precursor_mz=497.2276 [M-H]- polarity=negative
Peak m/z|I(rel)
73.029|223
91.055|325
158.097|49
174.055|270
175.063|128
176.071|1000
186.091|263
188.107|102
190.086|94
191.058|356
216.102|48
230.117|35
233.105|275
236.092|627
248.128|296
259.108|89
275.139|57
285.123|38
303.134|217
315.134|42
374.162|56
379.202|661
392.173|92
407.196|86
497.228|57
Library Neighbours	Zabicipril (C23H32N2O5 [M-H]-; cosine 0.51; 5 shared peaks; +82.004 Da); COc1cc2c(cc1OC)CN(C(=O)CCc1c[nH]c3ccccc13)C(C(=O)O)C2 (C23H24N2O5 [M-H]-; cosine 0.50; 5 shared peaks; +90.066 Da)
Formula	C27H34N2O7
Precursor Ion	C27H33N2O7-
Class	Organic acids and derivatives > Carboxylic acids and derivatives > Amino acids, peptides, and analogues
Smiles	c1ccccc1CCC(NC(C)C(=O)N1Cc2cc(OC)c(OC)cc2CC1C(=O)O)C(=O)OCC
Name	Moexipril
Instrument	Orbitrap ID-X
Collision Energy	NCE 30%
